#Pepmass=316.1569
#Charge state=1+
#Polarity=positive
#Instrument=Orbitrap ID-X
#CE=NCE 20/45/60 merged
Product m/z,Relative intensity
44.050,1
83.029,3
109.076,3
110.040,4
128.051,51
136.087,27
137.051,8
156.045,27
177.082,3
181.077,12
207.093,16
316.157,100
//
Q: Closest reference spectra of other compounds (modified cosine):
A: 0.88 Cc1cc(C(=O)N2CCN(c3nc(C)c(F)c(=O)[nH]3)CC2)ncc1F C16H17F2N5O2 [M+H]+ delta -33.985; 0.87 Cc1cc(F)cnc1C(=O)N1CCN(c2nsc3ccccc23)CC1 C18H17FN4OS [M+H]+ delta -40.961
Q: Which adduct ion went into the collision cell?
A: [M+H]+
Q: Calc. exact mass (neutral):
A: 315.1495
Q: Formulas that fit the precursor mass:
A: C16H18FN5O (+0.3 ppm), C18H22ClN3 (-1.9 ppm), C13H19F2N5O2 (-3.4 ppm), C11H18F5N5 (+4.4 ppm); 16 CHNOPSFCl formulas within 5 ppm
Q: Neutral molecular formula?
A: C16H18FN5O
Q: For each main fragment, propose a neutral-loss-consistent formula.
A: 207.093 C11H12FN2O+; 181.077 C9H10FN2O+; 137.051 C7H6FN2+; 136.087 C7H10N3+; 110.040 C6H5FN+
Q: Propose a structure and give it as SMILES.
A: Cc1cnc(C(=O)N2CCN(c3ncncc3C)CC2)c(F)c1
